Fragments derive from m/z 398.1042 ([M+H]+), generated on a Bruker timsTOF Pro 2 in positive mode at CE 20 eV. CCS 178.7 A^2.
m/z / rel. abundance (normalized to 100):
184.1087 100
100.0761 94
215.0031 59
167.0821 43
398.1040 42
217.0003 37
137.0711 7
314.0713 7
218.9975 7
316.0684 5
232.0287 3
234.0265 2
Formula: C18H21Cl2N3O3
Groups: amide; benzene ring; aryl chloride
Smiles: Cc1noc(C2(NC(=O)CCCc3ccc(Cl)c(Cl)c3)CCOCC2)n1
